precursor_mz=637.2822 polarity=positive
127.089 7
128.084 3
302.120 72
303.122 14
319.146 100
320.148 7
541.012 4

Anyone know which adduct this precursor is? [2M+H]+. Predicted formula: C17H19FN2O3. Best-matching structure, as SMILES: NC1CCCN(C(=O)c2ccc(COc3ccc(F)cc3)o2)C1. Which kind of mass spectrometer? Bruker timsTOF Pro 2. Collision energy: 40 eV. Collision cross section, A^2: 232.5.
